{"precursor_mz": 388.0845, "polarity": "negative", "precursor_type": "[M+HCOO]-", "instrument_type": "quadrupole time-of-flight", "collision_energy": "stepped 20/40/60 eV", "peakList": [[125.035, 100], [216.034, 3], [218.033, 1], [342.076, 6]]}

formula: C15H19Cl2N3O2
rdbe: 7
groups: amide; urea; benzene ring; aryl chloride
smiles: CC(C)N(Cc1ccc(Cl)c(Cl)c1)C(=O)C1(NC(N)=O)CC1
